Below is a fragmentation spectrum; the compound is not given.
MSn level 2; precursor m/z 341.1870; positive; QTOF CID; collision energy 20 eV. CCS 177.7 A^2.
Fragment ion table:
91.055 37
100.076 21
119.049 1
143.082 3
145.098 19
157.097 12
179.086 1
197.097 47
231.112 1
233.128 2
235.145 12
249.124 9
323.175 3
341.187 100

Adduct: [M+H]+
Formula: C20H24N2O3
Smiles: CN1CCOC(C(=O)NCc2ccccc2OCc2ccccc2)C1
